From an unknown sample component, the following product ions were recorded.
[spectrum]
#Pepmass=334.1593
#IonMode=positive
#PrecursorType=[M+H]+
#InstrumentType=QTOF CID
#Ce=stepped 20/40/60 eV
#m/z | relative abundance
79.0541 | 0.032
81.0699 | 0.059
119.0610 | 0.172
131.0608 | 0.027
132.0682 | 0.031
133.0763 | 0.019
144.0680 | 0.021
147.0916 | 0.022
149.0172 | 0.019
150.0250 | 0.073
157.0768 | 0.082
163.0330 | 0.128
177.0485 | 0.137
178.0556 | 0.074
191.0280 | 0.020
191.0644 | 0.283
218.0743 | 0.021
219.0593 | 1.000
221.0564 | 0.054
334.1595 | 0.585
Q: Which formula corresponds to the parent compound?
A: C17H23N3O2S
Q: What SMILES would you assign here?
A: C(C)n1c(SCC(=O)NC2CCC(O)CC2)nc2ccccc21
Q: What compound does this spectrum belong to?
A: 2-[(1-ethyl-1H-1,3-benzodiazol-2-yl)sulfanyl]-N-(4-hydroxycyclohexyl)acetamide
